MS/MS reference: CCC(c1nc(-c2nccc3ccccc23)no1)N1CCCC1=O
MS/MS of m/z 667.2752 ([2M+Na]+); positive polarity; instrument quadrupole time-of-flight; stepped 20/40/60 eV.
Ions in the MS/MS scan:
(126.0918 0.09) [C7H12NO+] (345.1324 1.00) [C18H18N4NaO2+]
